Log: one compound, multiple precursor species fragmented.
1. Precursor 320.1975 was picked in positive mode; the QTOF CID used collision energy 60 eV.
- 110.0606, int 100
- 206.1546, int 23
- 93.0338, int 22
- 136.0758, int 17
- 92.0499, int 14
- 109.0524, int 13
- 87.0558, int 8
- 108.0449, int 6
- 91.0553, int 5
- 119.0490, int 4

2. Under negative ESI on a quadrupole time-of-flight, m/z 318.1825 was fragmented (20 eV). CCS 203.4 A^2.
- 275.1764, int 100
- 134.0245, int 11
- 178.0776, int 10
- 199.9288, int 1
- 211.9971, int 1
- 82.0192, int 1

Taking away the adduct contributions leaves 319.1902 from 320.1975 as [M+H]+, 319.1898 from 318.1825 as [M-H]-.
Formula: C17H25N3O3
Fragments: from the [M-H]- precursor, 275.1764 C16H23N2O2-; 134.0245 C7H4NO2-
Smiles: CC(NC(N)=O)C(=O)Nc1ccc(OCC2CCCCC2)cc1
Name: 2-(carbamoylamino)-N-[4-(cyclohexylmethoxy)phenyl]propanamide
